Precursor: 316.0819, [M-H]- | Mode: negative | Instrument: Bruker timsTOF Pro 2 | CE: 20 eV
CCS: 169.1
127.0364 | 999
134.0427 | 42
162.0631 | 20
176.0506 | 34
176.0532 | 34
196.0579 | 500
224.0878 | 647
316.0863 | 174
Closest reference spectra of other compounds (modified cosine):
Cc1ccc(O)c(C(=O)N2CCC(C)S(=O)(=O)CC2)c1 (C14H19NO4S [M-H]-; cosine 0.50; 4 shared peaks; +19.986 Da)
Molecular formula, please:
C14H17F2NO3S
Which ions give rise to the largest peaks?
224.0878 C12H12F2NO-, 196.0579 C10H8F2NO-, 127.0364 C7H5F2-
Assigned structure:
CC1(C)CN(C(=O)Cc2cc(F)ccc2F)CCS1(=O)=O
